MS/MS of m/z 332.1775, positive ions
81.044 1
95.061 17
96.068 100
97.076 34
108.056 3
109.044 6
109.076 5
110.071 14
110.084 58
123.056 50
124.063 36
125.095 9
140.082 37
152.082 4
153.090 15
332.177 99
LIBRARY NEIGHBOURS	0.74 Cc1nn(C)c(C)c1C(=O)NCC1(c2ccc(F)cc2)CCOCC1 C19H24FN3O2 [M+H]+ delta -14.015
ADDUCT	[M+H]+
NEUTRAL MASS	331.1696
FORMULA	C18H22FN3O2
FRAGMENTS	140.082 C6H10N3O+, 123.056 C6H7N2O+, 96.068 C5H8N2+
DIAGNOSTIC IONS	109.044 = fluorobenzyl
NAME	N-{[4-(4-fluorophenyl)oxan-4-yl]methyl}-1,4-dimethyl-1H-imidazole-5-carboxamide
SMILES	c1(C2(CNC(=O)c3c(C)ncn3C)CCOCC2)ccc(F)cc1
INSTRUMENT	Bruker timsTOF Pro 2
COLLISION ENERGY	40 eV
CCS	181.5
